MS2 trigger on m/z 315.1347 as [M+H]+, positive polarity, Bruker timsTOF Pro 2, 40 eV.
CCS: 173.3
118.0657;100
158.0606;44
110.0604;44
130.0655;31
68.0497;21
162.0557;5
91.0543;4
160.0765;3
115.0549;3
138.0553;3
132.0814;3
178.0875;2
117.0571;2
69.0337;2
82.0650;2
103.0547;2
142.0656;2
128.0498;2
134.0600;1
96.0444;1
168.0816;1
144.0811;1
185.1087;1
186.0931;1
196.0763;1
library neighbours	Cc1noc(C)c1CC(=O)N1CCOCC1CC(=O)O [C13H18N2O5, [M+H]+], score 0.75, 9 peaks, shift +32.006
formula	C17H18N2O4
diagnostic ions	91.0543 = benzyl/tropylium
smiles	Cc1noc(C)c1CC(=O)N1CC(CC(=O)O)c2ccccc21
name	2-{1-[2-(3,5-dimethyl-1,2-oxazol-4-yl)acetyl]-2,3-dihydro-1H-indol-3-yl}acetic acid
